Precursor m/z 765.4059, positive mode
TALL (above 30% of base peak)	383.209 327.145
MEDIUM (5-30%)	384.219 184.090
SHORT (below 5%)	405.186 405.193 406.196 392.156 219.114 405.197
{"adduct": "[2M+H]+", "formula": "C21H26N4O3", "precursor_ion": "C42H53N8O6+", "smiles": "Cc1cc(C(=O)N2CCc3c(cccc3N3CCOC3=O)C2)nn1C(C)(C)C", "name": "3-[2-(1-tert-butyl-5-methyl-1H-pyrazole-3-carbonyl)-1,2,3,4-tetrahydroisoquinolin-5-yl]-1,3-oxazolidin-2-one", "instrument": "Bruker timsTOF Pro 2", "collision_energy": "40 eV", "ccs": "268.9"}
